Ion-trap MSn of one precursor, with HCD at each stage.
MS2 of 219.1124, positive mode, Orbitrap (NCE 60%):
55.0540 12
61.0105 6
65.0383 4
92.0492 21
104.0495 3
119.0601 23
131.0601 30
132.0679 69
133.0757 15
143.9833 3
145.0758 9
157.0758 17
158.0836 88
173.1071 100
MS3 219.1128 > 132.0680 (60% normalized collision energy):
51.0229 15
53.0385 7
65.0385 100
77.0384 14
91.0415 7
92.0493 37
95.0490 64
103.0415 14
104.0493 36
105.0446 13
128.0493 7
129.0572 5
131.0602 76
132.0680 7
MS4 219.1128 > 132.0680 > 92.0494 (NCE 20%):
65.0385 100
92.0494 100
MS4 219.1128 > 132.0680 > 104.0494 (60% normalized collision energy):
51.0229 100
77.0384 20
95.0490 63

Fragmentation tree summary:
C12H15N2O2+ -(C4H7O2)-> C8H8N2+ -(C2H2N)-> C6H6N+
C12H15N2O2+ -(C4H7O2)-> C8H8N2+ -(CH2N)-> C7H6N+
Ion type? [M+H]+. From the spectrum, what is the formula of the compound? C12H14N2O2. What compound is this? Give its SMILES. CC(C)(Cc1nc2ccccc2[nH]1)C(=O)O. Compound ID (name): 3-(1H-1,3-benzodiazol-2-yl)-2,2-dimethylpropanoic acid.
